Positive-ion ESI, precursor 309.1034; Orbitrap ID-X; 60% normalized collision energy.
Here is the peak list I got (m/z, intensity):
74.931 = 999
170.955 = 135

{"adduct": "[M+Na]+", "formula": "C16H18N2OS"}
